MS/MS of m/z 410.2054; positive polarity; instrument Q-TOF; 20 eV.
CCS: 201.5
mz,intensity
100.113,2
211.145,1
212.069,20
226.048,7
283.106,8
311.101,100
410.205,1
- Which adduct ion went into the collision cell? [M+H]+
- Calculated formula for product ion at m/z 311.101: C15H14F3N2O2+
- Precursor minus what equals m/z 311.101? C6H13N
- What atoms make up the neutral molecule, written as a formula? C21H26F3N3O2
- Enter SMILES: CCN(CC(=O)N1CCCCCC1)C(=O)c1cc2cc(C(F)(F)F)ccc2n1C
